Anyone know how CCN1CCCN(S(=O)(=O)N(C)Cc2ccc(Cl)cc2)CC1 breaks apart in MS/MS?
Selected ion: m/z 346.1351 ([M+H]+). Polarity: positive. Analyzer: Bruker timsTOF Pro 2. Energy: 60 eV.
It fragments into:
(70.0654 36) C4H8N+ | (72.0810 22) C4H10N+ | (82.0651 16) C5H8N+ | (84.0814 100) C5H10N+ | (86.0970 15) C5H12N+ |
(89.0389 11) C7H5+ | (96.0559 10) | (96.0813 6) C6H10N+ | (97.0767 10) C5H9N2+ | (98.0974 19) C6H12N+ |
(99.0928 18) C5H11N2+ | (111.0922 19) C6H11N2+ | (112.1003 8) C6H12N2+ | (125.0162 68) C5H5N2S+ | (125.1075 12) C7H13N2+ |
(126.1160 27) C7H14N2+ | (127.1237 40) C7H15N2+ | (136.0882 8) | (191.0856 20)
CCS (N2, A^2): 175.9
